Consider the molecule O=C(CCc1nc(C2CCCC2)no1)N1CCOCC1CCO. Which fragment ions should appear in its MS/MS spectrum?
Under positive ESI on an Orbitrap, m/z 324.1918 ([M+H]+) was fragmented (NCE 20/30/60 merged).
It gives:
mz,Rel. Int.
306.1814,1000
324.1919,774
165.0658,659
114.0913,641
86.0598,474
55.0177,468
168.1019,328
214.1075,246
